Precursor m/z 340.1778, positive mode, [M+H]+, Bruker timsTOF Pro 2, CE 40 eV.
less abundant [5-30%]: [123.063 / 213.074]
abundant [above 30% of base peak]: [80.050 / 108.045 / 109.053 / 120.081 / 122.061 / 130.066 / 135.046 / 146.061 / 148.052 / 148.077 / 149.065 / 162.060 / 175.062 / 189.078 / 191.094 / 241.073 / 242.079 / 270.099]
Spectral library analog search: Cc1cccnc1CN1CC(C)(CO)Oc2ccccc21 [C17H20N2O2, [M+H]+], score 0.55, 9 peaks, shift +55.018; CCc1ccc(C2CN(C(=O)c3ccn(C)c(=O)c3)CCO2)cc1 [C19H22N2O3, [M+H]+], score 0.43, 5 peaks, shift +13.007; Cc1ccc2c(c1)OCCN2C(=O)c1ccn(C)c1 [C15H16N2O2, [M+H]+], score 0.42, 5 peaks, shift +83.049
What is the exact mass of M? 339.1695
Write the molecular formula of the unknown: C18H21N5O2
Parent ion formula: C18H22N5O2+
Enter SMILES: Cc1noc2ncnc(N(Cc3ccnc(OC(C)C)c3)C3CC3)c12
